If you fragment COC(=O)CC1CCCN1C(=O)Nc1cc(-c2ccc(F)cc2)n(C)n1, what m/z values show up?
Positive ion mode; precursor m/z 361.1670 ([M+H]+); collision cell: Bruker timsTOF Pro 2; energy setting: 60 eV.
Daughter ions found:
70.067 62 C4H8N+
128.071 34 C6H10NO2+
135.049 34
148.057 42
163.067 23 C9H8FN2+
203.050 36
218.073 100 C11H9FN3O+
Collision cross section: 186.4
